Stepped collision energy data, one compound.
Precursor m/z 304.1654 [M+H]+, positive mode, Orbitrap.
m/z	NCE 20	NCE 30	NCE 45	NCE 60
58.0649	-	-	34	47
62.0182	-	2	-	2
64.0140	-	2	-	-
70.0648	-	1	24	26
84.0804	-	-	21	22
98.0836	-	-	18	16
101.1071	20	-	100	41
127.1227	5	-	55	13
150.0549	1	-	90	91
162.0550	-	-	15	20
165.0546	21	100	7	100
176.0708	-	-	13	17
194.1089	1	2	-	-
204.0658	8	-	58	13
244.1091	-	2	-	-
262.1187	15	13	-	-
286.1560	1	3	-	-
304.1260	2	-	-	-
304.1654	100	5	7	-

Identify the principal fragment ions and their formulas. 262.1187 C13H16N3O3+; 204.0658 C11H10NO3+; 176.0708 C10H10NO2+; 162.0550 C9H8NO2+; 150.0549 C8H8NO2+; 127.1227 C7H15N2+; 101.1071 C5H13N2+; 98.0836 C5H10N2+. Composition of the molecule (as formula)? C16H21N3O3. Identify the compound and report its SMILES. COc1cccc(N2C(=O)CC(N3CCN(C)CC3)C2=O)c1.
